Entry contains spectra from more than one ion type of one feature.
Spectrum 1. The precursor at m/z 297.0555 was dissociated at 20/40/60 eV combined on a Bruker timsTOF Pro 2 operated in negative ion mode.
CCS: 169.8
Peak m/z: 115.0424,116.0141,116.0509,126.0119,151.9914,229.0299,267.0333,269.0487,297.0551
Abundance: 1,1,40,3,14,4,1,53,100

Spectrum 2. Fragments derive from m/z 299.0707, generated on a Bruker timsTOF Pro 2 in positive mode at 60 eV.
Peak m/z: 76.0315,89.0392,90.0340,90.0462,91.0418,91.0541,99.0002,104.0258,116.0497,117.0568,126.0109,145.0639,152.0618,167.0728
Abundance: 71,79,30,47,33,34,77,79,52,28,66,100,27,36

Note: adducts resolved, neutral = 298.0628 from 297.0555 as [M-H]-, 298.0634 from 299.0707 as [M+H]+.
Question: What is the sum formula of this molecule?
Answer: C15H11ClN4O
Question: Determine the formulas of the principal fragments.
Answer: from the [M+H]+ precursor, 167.0728 C12H9N+, 126.0109 C6H5ClN+, 91.0418 C6H5N+, 89.0392 C7H5+, 76.0315 C6H4+
Question: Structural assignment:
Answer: O=C(Nc1ccc(Cl)cc1)c1ccc(-n2ccnn2)cc1
